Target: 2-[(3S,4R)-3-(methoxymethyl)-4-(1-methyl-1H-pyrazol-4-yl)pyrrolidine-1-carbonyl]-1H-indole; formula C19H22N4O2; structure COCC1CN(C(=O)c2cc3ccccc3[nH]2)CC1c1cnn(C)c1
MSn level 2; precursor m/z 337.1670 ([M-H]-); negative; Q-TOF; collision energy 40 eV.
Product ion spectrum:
mz <- c(115.043, 116.051, 143.037, 159.055, 171.057, 197.072, 305.142, 337.167)
intensity <- c(171, 999, 198, 129, 166, 127, 167, 436)
